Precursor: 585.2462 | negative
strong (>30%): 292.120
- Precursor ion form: [2M-H]-
- Formula: C15H19NO5
- Fragment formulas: 292.120 C15H18NO5-
- MS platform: Bruker timsTOF Pro 2
- Collision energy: 20 eV
- Collision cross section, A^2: 230.2
